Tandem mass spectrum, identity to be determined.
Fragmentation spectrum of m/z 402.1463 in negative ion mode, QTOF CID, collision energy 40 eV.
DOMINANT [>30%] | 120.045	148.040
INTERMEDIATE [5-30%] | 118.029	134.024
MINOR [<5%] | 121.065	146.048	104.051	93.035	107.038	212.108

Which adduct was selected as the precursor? [M-H]-. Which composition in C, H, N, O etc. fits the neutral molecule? C23H21N3O4. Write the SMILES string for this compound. Cc1ccc(C)c(Oc2ccc(CNC(=O)Cn3c(=O)oc4ccccc43)cn2)c1. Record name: N-{[6-(2,5-dimethylphenoxy)pyridin-3-yl]methyl}-2-(2-oxo-2,3-dihydro-1,3-benzoxazol-3-yl)acetamide.
